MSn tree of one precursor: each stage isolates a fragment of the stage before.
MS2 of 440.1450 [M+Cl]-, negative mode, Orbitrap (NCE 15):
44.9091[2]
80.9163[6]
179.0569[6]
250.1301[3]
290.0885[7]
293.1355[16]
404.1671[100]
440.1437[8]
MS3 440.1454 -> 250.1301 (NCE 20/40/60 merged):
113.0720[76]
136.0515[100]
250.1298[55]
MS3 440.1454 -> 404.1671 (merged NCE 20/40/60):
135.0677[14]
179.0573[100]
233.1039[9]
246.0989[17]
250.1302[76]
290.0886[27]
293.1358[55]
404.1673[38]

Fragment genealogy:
C17H23ClN7O5- -(C6H7ClN2O3)-> C11H16N5O2-
C17H23ClN7O5- -(ClH)-> C17H22N7O5-
Molecular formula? C17H23N7O5
To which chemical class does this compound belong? Organic acids and derivatives > Carboxylic acids and derivatives > Amino acids, peptides, and analogues
Annotation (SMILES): CN1C(=O)CC(C(=O)NC(Cc2cnc[nH]2)C(=O)N2CCCC2C(N)=O)NC1=O
Known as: Taltirelin
